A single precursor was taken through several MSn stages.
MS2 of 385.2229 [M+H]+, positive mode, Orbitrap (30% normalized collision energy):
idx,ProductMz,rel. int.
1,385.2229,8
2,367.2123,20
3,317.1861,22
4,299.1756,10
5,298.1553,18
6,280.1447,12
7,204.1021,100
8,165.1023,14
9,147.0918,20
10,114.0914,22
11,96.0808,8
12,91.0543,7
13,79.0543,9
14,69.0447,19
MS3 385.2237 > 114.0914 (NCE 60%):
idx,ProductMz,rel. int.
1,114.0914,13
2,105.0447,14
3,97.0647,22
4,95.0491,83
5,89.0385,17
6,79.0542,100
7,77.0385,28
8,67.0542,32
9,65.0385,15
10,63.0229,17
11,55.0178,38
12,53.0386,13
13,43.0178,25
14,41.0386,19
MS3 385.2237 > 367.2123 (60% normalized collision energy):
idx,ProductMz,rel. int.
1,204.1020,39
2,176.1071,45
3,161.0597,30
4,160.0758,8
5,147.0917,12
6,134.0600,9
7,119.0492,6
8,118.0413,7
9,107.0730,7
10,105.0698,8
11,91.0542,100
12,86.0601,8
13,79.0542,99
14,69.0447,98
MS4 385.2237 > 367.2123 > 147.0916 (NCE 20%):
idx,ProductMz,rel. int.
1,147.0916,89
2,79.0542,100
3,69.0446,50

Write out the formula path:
C21H29N4O3+ -(C15H17N3O2)-> C6H12NO+
C21H29N4O3+ -(H2O)-> C21H27N4O2+ -(C12H16N2O2)-> C9H11N2+
Give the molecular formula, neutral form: C21H28N4O3. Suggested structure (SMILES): O=C(c1ccc(CNC2CC(Cn3cccn3)CC2O)cc1)N1CCOCC1.
